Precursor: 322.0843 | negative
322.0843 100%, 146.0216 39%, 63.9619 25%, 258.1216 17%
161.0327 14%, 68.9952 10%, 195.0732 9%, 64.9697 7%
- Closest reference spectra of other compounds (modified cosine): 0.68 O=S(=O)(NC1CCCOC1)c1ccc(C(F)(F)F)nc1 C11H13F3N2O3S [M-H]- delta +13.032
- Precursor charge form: [M-H]-
- Molecule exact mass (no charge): 323.0915
- Possible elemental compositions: C11H19Cl2N5O2 (0.0 ppm), C12H16F3N3O2S (+0.1 ppm), C18H9N7 (-1.1 ppm), C14H20ClF2NOS (-2.0 ppm), C14H17ClF3NO2 (+4.9 ppm); 29 CHNOPSFCl formulas within 5 ppm
- Based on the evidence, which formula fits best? C12H16F3N3O2S
- Moieties: tertiary amine; sulfonamide; pyridine; piperidine; trifluoromethyl
- Best-matching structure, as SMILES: CN1CCC(NS(=O)(=O)c2cccnc2C(F)(F)F)CC1
- Which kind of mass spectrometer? Orbitrap ID-X
- Energy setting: NCE 20/45/60 merged
